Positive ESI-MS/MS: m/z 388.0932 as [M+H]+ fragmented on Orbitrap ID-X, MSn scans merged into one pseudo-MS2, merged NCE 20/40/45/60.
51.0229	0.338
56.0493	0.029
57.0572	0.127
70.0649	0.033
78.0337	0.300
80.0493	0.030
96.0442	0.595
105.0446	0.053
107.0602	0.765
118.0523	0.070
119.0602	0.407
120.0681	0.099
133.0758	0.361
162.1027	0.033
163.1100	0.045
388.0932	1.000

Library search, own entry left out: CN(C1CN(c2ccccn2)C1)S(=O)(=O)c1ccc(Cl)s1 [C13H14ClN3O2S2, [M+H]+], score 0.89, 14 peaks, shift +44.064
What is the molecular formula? C16H16F3N3O3S
Moieties: sulfonamide; benzene ring; pyridine; trifluoromethyl
What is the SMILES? CN(C1CN(c2ccccn2)C1)S(=O)(=O)c1ccccc1OC(F)(F)F
